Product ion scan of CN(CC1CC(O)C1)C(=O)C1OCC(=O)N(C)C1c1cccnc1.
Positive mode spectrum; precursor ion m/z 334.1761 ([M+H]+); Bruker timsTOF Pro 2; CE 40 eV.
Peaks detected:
219.0774 121 C11H11N2O3+
193.0977 101 C10H13N2O2+
191.0832 547 C10H11N2O2+
161.0716 613 C9H9N2O+
135.0922 177 C8H11N2+
133.0764 631 C8H9N2+
121.0768 999 C7H9N2+
92.0497 176 C6H6N+
